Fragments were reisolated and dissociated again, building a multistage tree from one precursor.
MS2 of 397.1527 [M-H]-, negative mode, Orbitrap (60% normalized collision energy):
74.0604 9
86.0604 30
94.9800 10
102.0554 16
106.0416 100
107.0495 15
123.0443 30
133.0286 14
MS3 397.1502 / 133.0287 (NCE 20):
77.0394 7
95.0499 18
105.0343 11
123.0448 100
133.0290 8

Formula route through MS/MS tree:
C20H21N4O5-, minus C12H16N4O3 gives C8H5O2-
- Which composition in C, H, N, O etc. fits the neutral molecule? C20H22N4O5
- In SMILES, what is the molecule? CN(C)C(=O)COC(=O)Cc1ccc(OC(=O)c2ccc(N=C(N)N)cc2)cc1
- Structure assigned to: Camostat Mesilate
